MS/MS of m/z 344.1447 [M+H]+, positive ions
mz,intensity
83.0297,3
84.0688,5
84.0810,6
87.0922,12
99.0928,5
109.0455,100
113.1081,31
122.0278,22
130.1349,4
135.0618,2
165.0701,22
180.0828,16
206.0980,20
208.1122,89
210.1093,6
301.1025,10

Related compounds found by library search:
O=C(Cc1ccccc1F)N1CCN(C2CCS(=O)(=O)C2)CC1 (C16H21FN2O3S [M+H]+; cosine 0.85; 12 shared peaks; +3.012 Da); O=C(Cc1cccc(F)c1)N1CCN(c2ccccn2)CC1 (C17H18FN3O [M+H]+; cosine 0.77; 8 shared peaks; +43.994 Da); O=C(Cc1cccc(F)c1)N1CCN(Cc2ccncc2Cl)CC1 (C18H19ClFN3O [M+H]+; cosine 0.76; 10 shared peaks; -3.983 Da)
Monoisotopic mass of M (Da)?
343.1366
Possible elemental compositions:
C15H22FN3O3S (+2.4 ppm), C10H23ClFN7OS (+4.9 ppm), C12H26FN3O3S2 (-7.4 ppm), C9H23Cl2N9O (-8.3 ppm), C11H24ClFN5O2P (+9.9 ppm); 58 CHNOPSFCl formulas within 10 ppm
What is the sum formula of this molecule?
C15H22FN3O3S
What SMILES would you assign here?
CS(=O)(=O)NCCN1CCN(C(=O)Cc2ccccc2F)CC1
Instrument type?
Bruker timsTOF Pro 2
CE:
40 eV
CCS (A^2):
178.2
